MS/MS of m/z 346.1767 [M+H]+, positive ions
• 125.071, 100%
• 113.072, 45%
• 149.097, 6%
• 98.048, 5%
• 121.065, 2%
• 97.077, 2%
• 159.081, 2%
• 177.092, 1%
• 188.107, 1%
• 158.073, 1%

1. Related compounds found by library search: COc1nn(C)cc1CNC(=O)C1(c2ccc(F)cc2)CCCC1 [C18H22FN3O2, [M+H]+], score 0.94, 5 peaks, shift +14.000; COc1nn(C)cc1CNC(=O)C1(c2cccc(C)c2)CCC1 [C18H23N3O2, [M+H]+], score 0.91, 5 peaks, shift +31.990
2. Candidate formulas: C10H25ClFN7O3 (+0.8 ppm), C12H29Cl2N5O2 (-1.2 ppm), C18H23N3O4 (+1.6 ppm), C15H24FN3O5 (-1.7 ppm), C10H24FN5O7 (+10.0 ppm); 47 CHNOPSFCl formulas within 10 ppm
3. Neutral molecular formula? C18H23N3O4
4. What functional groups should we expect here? amide, alcohol, methoxy, benzene ring, pyrazole
5. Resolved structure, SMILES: COc1ccc(C2(C(=O)NCc3cn(C)nc3OC)CC(O)C2)cc1
6. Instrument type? Bruker timsTOF Pro 2
7. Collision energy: 40 eV
8. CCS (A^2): 186.0
